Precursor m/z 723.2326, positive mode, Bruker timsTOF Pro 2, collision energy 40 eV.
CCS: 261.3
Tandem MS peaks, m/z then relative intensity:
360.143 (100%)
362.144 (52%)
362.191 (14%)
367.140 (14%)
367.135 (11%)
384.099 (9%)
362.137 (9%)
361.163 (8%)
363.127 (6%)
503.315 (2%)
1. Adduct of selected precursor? [2M+H]+
2. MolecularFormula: C14H23N3O4S2
3. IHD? 5
